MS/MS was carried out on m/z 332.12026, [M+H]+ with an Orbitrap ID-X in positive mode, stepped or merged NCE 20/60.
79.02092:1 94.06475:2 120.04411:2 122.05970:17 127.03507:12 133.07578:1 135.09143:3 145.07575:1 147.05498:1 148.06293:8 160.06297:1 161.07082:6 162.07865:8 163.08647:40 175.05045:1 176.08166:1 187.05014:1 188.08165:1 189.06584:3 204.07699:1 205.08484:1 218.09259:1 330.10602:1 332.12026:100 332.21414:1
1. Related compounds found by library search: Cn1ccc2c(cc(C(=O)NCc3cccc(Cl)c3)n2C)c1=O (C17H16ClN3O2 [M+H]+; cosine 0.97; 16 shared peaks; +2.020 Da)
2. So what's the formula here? C17H15F2N3O2
3. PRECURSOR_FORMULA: C17H16F2N3O2+
4. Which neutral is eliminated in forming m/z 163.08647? C8H5F2NO
5. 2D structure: Cn1ccc2c(cc(C(=O)NCc3cc(F)cc(F)c3)n2C)c1=O
6. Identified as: N-[(3,5-DIFLUOROPHENYL)METHYL]-1,5-DIMETHYL-4-OXO-1H,4H,5H-PYRROLO[3,2-C]PYRIDINE-2-CARBOXAMIDE
